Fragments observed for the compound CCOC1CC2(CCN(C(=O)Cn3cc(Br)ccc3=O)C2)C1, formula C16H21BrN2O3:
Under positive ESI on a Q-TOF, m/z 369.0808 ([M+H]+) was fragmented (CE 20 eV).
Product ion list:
156.1387 100; 185.9549 11; 213.9500 92
